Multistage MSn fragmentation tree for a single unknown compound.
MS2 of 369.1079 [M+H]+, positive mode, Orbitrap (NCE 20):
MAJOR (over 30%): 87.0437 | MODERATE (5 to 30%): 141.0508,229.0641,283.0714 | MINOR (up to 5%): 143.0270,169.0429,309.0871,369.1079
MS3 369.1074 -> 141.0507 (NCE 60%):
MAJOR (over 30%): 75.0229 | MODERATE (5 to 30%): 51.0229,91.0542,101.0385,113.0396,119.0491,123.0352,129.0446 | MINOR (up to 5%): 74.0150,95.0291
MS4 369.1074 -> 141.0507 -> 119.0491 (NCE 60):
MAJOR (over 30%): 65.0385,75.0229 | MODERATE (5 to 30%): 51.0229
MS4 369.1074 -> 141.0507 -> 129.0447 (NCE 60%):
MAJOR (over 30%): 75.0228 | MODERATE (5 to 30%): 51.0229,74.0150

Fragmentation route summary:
C17H19F2N2O3S+ -(C9H12N2O3S)-> C8H7F2+
Neutral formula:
C17H18F2N2O3S
Suggested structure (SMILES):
CC(c1cc(F)ccc1F)N(C)C(=O)c1cnc(C2(C)OCCO2)s1
